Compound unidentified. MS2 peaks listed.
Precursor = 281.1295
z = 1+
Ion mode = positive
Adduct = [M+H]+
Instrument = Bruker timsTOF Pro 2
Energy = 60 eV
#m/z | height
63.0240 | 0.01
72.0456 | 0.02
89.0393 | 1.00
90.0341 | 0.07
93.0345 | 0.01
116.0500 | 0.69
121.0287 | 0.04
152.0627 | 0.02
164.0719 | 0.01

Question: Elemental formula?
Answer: C17H16N2O2
Question: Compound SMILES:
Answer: CN(C)C(=O)c1ccccc1OCc1ccc(C#N)cc1
